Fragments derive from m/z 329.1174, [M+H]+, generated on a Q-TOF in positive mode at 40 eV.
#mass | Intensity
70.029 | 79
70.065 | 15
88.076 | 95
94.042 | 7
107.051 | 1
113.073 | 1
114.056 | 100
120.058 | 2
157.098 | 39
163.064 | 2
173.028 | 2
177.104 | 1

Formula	C14H20N2O5S
Smiles	C1COCCN1C(=O)NCCOc1ccc(S(C)(=O)=O)cc1
